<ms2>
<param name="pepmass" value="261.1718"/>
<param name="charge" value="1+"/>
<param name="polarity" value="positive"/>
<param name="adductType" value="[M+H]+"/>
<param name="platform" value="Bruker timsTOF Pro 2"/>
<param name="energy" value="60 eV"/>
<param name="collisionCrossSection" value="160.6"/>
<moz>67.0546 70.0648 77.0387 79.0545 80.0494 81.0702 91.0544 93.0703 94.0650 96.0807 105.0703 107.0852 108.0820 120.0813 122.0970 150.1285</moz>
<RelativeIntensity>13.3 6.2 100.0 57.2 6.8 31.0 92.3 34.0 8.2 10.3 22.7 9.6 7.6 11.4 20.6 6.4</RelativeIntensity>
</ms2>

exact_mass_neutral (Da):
260.1637
Mass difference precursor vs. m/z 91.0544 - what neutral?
C7H14N4O
Molecular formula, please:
C14H20N4O
How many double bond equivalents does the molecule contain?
7
Structural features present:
amide; piperidine
Elucidated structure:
Cn1nncc1C(=O)N1CCCC2(CC=CCC2)C1
